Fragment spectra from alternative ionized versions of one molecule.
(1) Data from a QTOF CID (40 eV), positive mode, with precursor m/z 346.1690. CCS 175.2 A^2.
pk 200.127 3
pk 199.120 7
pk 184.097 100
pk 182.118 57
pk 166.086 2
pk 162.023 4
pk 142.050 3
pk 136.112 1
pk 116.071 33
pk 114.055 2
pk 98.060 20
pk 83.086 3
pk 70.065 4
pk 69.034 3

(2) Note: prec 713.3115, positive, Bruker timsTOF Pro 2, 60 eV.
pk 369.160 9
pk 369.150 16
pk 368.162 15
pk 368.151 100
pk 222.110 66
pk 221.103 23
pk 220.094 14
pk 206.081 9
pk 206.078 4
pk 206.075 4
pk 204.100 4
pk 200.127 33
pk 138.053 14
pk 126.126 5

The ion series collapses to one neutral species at 345.1617 from 346.1690 as [M+H]+; 345.1611 from 713.3115 as [2M+Na]+.
{"formula": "C16H27NO5S", "fragments": "from the [2M+Na]+ precursor, 368.151 C16H27NNaO5S+; 222.110 C10H17NNaO3+; 220.094 C10H15NNaO3+; 138.053 C5H9NNaO2+; 126.126 C8H16N+", "smiles": "CC(C)C(C(=O)N1CCC(C(=O)O)C1)S(=O)(=O)C1CCCCC1"}
